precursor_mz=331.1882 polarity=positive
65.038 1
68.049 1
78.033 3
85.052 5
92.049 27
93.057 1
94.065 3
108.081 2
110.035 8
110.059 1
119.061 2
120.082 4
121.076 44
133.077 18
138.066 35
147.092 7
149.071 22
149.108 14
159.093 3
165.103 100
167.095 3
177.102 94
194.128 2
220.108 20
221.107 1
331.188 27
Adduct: [M+H]+
Neutral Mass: 330.1804
Formula: C16H22N6O2
Fragments: 177.102 C10H13N2O+; 165.103 C9H13N2O+; 138.066 C6H8N3O+; 121.076 C7H9N2+; 92.049 C6H6N+
Smiles: CCn1cc(NC(=O)NCc2cccnc2N2CCOCC2)cn1
Instrument: Bruker timsTOF Pro 2
Collision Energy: 20/40/60 eV combined
Ccs: 180.8
